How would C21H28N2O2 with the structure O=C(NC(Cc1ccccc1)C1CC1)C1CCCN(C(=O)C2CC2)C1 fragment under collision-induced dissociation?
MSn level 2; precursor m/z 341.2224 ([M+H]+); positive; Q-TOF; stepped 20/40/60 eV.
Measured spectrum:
less abundant (5–30 %): m/z 84.081 [C5H10N+],112.076 [C6H10NO+],145.102 [C11H13+],152.108 [C9H14NO+]
abundant (> 30 %): m/z 91.055 [C7H7+],180.103 [C10H14NO2+],197.129 [C10H17N2O2+],341.223 [C21H29N2O2+]
CCS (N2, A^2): 179.7
